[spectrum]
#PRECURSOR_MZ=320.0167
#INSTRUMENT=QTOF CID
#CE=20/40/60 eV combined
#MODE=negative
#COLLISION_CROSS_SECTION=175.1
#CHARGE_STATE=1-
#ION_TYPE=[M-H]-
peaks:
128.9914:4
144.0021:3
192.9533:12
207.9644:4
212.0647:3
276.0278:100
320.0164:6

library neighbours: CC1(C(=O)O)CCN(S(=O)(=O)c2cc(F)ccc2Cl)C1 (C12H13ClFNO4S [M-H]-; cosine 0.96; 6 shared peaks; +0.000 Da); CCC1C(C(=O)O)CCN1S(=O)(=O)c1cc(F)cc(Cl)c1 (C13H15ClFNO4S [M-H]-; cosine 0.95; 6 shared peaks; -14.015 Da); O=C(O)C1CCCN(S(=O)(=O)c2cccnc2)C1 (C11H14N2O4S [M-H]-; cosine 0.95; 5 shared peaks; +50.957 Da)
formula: C12H13ClFNO4S
precursor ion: C12H12ClFNO4S-
fragments: 276.0278 C11H12ClFNO2S-, 192.9533 C6H3ClFO2S-, 128.9914 C6H3ClF-
neutral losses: CO2 (carbon dioxide) to 276.0278
smiles: O=C(O)C1CCCN(S(=O)(=O)c2cc(F)cc(Cl)c2)C1
